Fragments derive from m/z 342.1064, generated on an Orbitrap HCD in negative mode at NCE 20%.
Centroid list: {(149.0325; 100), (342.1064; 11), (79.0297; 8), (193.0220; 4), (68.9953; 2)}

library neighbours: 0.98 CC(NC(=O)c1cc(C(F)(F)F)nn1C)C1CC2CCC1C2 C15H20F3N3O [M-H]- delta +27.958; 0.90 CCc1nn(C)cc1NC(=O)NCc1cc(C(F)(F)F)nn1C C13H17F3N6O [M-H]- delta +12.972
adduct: [M-H]-
formula: C15H16F3N3O3
smiles: COc1ccc(CNC(=O)c2cc(C(F)(F)F)nn2C)c(OC)c1
